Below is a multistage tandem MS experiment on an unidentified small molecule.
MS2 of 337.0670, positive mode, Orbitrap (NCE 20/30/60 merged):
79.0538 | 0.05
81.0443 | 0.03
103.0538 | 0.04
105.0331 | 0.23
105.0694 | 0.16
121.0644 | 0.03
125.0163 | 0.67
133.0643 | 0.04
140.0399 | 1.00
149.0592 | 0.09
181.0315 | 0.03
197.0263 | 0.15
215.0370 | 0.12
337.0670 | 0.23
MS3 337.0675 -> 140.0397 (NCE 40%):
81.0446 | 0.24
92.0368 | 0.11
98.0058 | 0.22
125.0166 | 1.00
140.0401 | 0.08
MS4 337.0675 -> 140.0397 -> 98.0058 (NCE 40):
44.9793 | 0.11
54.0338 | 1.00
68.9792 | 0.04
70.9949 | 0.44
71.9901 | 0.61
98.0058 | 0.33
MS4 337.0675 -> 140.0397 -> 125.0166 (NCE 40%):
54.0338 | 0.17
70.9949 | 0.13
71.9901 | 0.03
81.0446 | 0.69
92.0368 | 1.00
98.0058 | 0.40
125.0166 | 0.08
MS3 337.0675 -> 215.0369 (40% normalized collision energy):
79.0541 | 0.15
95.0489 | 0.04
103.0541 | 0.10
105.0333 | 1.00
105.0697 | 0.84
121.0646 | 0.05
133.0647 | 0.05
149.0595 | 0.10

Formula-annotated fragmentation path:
C15H17N2O3S2+ -(C9H9O3S)-> C6H8N2S+ -(C2H4N)-> C4H4NS+
C15H17N2O3S2+ -(C9H9O3S)-> C6H8N2S+ -(CH3)-> C5H5N2S+
adduct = [M+H]+
formula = C15H16N2O3S2
smiles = C1CCOc2c1cccc2S(=O)(=O)Nc1ccc(SC)cn1
